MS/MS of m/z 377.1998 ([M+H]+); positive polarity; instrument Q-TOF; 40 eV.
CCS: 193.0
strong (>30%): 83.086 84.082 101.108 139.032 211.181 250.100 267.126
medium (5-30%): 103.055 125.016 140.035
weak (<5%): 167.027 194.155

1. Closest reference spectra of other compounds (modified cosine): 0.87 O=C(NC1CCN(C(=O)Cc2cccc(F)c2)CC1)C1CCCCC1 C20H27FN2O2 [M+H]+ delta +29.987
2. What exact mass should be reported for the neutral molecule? 376.1918
3. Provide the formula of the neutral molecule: C21H29ClN2O2
4. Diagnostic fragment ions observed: 125.016 = chlorobenzyl; 84.082 = tetrahydropyridinium (piperidine type)
5. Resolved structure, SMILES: O=C(NC1CCN(C(=O)CCc2ccccc2Cl)CC1)C1CCCCC1
